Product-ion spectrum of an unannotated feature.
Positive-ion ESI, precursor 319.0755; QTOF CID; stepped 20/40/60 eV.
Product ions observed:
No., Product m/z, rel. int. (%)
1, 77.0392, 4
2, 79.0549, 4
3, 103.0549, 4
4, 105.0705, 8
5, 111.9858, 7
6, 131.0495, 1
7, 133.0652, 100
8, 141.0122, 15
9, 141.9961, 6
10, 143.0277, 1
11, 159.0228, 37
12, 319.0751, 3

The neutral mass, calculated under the [M+H]+ assumption, is 319.0755 - 1.0073 = 318.0682 Da.
Q: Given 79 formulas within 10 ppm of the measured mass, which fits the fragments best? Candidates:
C12H15FN2O5S -1.1 ppm, 100%
C10H9F3N6O3 -1.9 ppm, 93%
C15H14N2O4S +2.5 ppm, 100%
C11H13F2N4O3P -3.5 ppm, 96%
C14H16ClFO5 +3.8 ppm, 93%
Equal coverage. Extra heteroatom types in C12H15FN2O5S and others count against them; C15H14N2O4S stands (+2.5 ppm, RDBE 10).
Product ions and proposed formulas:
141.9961 C5H4NO2S+, loss of C10H11NO2
141.0122 C5H5N2OS+, loss of C10H10O3
133.0652 C9H9O+, loss of C6H6N2O3S
111.9858 C4H2NOS+, loss of C11H13NO3
105.0705 C8H9+, loss of C7H6N2O4S
79.0549 C6H7+, loss of C9H8N2O4S
77.0392 C6H5+, loss of C9H10N2O4S; phenyl
Which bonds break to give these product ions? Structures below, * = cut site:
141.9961 *Cc1nc(C(=O)O)cs1
133.0652 *Cc1ccc2c(c1)CCO2
111.9858 *C(=O)c1csc(*)n1
Spectrum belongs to 2-{[2-(2,3-dihydro-1-benzofuran-5-yl)acetamido]methyl}-1,3-thiazole-4-carboxylic acid (C15H14N2O4S); structure given as OC(=O)c1csc(CNC(=O)Cc2ccc3c(c2)CCO3)n1.
